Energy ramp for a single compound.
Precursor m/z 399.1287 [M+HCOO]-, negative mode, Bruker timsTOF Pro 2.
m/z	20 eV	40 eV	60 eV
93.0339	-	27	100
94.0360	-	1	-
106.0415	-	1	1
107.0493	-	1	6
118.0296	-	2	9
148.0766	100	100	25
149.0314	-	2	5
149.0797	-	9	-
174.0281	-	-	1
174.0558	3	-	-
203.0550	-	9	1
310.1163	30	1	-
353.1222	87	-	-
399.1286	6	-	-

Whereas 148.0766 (C9H10NO-) is the most intense fragment under gentle conditions, 93.0339 (C6H5O-) prevails under harsh ones.
FRAGMENTS: 353.1222 C16H16F3N4O2-, 148.0766 C9H10NO-, 93.0339 C6H5O-
FORMULA: C16H17F3N4O2
SMILES: CC1Oc2ccccc2C1NC(=O)NCc1cn(C)nc1C(F)(F)F
